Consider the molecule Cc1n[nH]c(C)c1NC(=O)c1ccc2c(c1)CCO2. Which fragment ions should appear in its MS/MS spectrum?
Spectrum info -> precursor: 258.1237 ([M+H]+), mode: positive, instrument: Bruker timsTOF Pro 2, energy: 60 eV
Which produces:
91.0547 100
147.0450 35
119.0496 28
65.0392 8
Collision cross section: 169.5
